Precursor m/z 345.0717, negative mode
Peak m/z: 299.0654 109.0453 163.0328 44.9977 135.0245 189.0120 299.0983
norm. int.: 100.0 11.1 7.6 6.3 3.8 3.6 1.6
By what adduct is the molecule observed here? [M+HCOO]-
Best-fit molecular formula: C16H13FN2OS
What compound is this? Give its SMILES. Cc1nc2ccc(NC(=O)Cc3ccc(F)cc3)cc2s1
Instrument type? Orbitrap ID-X
Collision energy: NCE 15/20/60 merged
